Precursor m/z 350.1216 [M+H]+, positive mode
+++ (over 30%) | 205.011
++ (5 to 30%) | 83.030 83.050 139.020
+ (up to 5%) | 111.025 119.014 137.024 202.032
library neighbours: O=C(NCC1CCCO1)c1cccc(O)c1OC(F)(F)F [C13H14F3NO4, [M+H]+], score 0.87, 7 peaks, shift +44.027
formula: C15H18F3NO5
fragments: 205.011 C8H4F3O3+; 83.050 C5H7O+
groups: ester, amide, phenol, benzene ring, trifluoromethyl
smiles: C(F)(F)(F)Oc1c(O)cccc1C(=O)NC(C)C(C)C(=O)OCC
instrument: Bruker timsTOF Pro 2
collision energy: 40 eV
ccs: 171.1
